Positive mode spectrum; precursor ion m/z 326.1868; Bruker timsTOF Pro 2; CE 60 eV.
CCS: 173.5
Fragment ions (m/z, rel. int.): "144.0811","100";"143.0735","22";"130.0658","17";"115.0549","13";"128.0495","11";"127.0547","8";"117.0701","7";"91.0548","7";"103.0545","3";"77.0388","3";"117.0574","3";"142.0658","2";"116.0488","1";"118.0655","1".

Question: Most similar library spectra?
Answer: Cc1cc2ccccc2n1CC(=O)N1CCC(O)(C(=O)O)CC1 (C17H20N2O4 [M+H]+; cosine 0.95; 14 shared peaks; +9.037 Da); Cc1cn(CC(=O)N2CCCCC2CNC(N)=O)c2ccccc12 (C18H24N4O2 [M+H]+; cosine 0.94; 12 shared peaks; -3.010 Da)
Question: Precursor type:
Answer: [M+H]+
Question: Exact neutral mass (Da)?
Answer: 325.1790
Question: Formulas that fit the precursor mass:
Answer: C19H23N3O2 (+1.5 ppm), C11H28ClN7S (-6.2 ppm), C12H20FN9O (+6.3 ppm), C13H28ClN3O4 (+8.3 ppm), C17H22F3N3 (+9.0 ppm); 27 CHNOPSFCl formulas within 10 ppm
Question: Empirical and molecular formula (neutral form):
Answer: C19H23N3O2
Question: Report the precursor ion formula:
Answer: C19H24N3O2+
Question: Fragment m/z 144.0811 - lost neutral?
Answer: C9H14N2O2
Question: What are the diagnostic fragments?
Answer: 77.0388 = phenyl
Question: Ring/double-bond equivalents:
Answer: 10
Question: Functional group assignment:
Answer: amide, benzene ring, indole, piperazine
Question: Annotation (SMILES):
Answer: Cc1cc2ccccc2n1CC(=O)N1CCN(C(=O)C2CC2)CC1
